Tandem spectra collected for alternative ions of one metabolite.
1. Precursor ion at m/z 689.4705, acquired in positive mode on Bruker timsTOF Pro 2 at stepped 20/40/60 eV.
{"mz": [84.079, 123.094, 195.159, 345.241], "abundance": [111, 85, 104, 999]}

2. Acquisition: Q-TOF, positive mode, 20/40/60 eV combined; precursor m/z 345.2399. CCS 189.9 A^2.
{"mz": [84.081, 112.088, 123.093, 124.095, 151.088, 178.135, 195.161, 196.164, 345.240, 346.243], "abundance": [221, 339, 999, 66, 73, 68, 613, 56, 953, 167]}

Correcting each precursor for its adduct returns 344.2316 from 689.4705 as [2M+H]+, 344.2326 from 345.2399 as [M+H]+.
- What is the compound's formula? C18H28N6O
- Peak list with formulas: from the [2M+H]+ precursor, 345.241 C18H29N6O+; 195.159 C10H19N4+; 123.094 C7H11N2+; 84.079 C5H10N+
- Molecular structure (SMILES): Cc1nn(C)c(C)c1CC(=O)N1CCCCC1c1n[nH]c(C(C)C)n1
